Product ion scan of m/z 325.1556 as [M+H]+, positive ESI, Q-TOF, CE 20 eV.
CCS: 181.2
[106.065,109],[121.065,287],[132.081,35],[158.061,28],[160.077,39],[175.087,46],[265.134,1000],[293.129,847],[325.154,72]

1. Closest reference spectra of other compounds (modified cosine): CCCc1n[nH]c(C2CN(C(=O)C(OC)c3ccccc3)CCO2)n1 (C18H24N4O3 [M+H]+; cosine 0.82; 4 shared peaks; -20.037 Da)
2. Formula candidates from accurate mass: C16H27ClF2S (-2.1 ppm), C19H20N2O3 (+2.9 ppm), C10H25N6O2PS (-4.3 ppm), C13H21N6O2P (+6.1 ppm), C16H24N2O3S (-7.5 ppm); 42 CHNOPSFCl formulas within 10 ppm
3. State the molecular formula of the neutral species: C19H20N2O3
4. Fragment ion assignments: 293.129 C18H17N2O2+, 265.134 C17H17N2O+, 175.087 C10H11N2O+, 121.065 C8H9O+, 106.065 C7H8N+
5. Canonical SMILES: c1(C(OC)C(=O)NC2CCN(c3ccccc3)C2=O)ccccc1
